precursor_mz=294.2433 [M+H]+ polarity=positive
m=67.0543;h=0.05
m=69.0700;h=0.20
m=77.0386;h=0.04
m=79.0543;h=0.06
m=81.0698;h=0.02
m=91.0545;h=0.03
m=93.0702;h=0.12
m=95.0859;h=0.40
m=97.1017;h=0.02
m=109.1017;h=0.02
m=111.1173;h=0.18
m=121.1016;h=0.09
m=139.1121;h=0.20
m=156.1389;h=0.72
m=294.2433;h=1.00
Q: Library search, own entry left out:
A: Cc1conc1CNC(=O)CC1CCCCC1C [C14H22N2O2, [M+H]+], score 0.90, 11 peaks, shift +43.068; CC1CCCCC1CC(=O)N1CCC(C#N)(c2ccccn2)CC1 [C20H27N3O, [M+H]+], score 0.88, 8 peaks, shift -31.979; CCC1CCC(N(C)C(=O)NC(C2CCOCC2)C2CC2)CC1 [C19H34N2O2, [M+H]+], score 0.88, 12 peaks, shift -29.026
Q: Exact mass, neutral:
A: 293.2355
Q: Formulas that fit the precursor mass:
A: C11H31N7S (-0.5 ppm), C18H31NO2 (+1.9 ppm), C15H32FNO3 (-2.0 ppm), C13H32ClN5 (+4.8 ppm), C11H28FN7O (+7.1 ppm)
Q: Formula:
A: C18H31NO2
Q: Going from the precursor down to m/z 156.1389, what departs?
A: C9H14O
Q: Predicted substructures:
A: amide
Q: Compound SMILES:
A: CC1CCCC(CC(=O)NC2CCCC23CCOCC3)C1
Q: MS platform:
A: Bruker timsTOF Pro 2
Q: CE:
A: 20/40/60 eV combined
Q: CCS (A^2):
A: 174.7
